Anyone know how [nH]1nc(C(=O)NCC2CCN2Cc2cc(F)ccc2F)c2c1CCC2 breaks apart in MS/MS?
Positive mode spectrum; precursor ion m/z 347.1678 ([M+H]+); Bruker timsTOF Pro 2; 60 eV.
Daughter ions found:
**>30%** 127.0363 [C7H5F2+] / 135.0561 [C7H7N2O+]
**<5%** 101.0205 / 107.0301
CCS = 180.4
